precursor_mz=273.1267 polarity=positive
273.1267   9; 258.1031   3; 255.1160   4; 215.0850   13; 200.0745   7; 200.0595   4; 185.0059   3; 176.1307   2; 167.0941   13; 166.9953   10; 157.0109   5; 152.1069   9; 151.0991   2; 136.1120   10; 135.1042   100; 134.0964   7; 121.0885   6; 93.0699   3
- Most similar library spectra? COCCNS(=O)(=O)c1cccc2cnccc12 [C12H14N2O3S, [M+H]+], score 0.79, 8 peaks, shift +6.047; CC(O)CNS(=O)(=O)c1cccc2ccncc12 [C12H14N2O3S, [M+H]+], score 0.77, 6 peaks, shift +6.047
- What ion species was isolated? [M+H]+
- Neutral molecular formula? C12H20N2O3S
- Assign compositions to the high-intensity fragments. 255.1160 C12H19N2O2S+, 215.0850 C9H15N2O2S+, 200.0745 C9H14NO2S+, 136.1120 C9H14N+, 135.1042 C9H13N+, 134.0964 C9H12N+, 121.0885 C8H11N+
- Give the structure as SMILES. O=S(=O)(NCC(C)O)c1ccc(C(C)(C)C)nc1
- Instrument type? Orbitrap ID-X
- CE: NCE 45
